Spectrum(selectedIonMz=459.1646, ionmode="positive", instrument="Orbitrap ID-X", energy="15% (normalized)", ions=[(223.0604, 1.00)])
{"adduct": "[M+H]+", "formula": "C24H26O9", "smiles": "c1c(OC)cc(C(=O)OC)c(C(=O)c2c(OC)cc3c(c2O)C2CCCC(C)(O3)O2)c1OC"}
